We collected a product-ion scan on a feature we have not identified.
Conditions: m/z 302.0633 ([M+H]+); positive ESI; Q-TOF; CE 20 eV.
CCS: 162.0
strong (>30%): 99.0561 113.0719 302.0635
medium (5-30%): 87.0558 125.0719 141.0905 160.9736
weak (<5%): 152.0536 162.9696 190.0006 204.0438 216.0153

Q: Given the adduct [M+H]+, what is the neutral mass? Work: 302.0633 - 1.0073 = 301.0560 Da.
My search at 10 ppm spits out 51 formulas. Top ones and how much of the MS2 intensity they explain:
C9H9F2N7OS +1.0 ppm, 99%
C11H15N3O3S2 +1.8 ppm, 100%
C8H13F2N3O5S +5.4 ppm, 100%
C11H10ClF2N5O +6.1 ppm, 99%
Coverage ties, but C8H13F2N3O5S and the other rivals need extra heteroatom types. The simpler C11H15N3O3S2 is right (+1.8 ppm; RDBE 6).
Main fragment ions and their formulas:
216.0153 C8H10NO2S2+, loss of C3H6N2O
160.9736 C5H5O2S2+, loss of C6H11N3O
125.0719 C6H9N2O+, loss of C5H7NO2S2
113.0719 C5H9N2O+, loss of C6H7NO2S2
99.0561 C4H7N2O+, loss of C7H9NO2S2
87.0558 C3H7N2O+, loss of C8H9NO2S2
Annotation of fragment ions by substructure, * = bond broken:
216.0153 *C1CN(S(=O)(=O)c2ccc(C)s2)C1
160.9736 *S(=O)(=O)c1ccc(C)s1
125.0719 *CC(C*)N1CCNC1=O
99.0561 *C(*)N1CCNC1=O
Answer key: 1-{1-[(5-methylthiophen-2-yl)sulfonyl]azetidin-3-yl}imidazolidin-2-one (C11H15N3O3S2); SMILES Cc1ccc(S(=O)(=O)N2CC(N3CCNC3=O)C2)s1
